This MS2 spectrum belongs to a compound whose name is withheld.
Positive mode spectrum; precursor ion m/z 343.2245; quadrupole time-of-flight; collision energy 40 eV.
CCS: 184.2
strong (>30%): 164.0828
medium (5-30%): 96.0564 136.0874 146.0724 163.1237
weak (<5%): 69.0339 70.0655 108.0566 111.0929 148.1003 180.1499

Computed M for [M+H]+: 343.2245 - 1.0073 = 342.2172
Note: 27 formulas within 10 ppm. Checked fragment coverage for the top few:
C18H26N6O +1.2 ppm, 100%
C15H27FN6O2 -2.1 ppm, 100%
C16H31N4O2P -3.6 ppm, 100%
C17H31ClN4O -4.1 ppm, 100%
Tied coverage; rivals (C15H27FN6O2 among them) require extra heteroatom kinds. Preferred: C18H26N6O, +1.2 ppm, RDBE 9.
MS2 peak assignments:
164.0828 C8H10N3O+, loss of C10H17N3
163.1237 C10H15N2+, loss of C8H12N4O
146.0724 C8H8N3+, loss of C10H19N3O
136.0874 C7H10N3+, loss of C11H17N3O
96.0564 C4H6N3+, loss of C14H21N3O
Formula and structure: C18H26N6O; C1CCC(c2c(C)nn(C)c2C)N1C(=O)CCCNc1ncccn1
